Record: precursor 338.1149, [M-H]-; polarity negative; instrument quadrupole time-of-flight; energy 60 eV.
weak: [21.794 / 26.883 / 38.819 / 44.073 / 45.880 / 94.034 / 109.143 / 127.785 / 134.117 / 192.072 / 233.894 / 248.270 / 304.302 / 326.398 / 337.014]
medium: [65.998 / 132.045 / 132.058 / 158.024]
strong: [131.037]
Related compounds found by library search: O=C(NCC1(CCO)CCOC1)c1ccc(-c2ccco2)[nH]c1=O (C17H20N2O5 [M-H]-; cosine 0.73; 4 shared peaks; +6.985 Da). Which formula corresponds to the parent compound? C18H17N3O4. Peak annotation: 158.024 C9H4NO2-, 132.058 C7H6N3-, 132.045 C8H6NO-, 131.037 C8H5NO-. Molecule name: 5-(3-cyclopropyl-1-ethyl-1H-pyrazole-4-amido)-1-benzofuran-2-carboxylic acid. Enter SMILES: CCn1cc(C(=O)Nc2ccc3oc(C(=O)O)cc3c2)c(C2CC2)n1.
